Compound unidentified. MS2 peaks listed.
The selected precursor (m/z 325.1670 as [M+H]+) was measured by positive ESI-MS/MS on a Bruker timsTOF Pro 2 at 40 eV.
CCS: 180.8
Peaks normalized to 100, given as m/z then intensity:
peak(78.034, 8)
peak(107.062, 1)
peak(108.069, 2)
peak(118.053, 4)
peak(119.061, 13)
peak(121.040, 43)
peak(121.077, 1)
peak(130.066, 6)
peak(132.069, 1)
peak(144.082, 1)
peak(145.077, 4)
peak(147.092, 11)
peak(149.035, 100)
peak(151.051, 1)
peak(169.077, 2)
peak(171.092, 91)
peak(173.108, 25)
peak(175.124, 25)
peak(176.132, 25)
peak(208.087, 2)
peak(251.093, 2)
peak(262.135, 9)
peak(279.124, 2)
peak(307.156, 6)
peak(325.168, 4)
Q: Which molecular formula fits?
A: C18H20N4O2
Q: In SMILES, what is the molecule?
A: C1CCCN(c2ccccc2NC(=O)c2ccc(C(N)=O)nc2)C1
Q: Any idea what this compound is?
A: N5-[2-(piperidin-1-yl)phenyl]pyridine-2,5-dicarboxamide
